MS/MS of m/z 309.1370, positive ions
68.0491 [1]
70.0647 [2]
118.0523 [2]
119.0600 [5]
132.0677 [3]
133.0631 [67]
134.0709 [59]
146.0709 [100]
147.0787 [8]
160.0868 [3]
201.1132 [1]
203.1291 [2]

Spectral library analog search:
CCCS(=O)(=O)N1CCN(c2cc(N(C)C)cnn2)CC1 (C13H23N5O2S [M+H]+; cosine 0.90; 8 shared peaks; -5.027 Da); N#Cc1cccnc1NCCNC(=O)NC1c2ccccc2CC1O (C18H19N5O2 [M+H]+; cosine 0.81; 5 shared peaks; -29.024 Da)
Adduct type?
[M+H]+
Write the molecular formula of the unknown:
C14H20N4O2S
What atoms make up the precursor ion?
C14H21N4O2S+
Assigned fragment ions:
147.0787 C8H9N3+; 146.0709 C8H8N3+; 134.0709 C7H8N3+; 133.0631 C7H7N3+; 119.0600 C7H7N2+
Which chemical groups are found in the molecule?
sulfonamide, benzene ring, piperazine, imidazole
Structure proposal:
CCCS(=O)(=O)N1CCN(c2nc3ccccc3[nH]2)CC1
Instrument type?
Orbitrap ID-X
Collision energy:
NCE 60
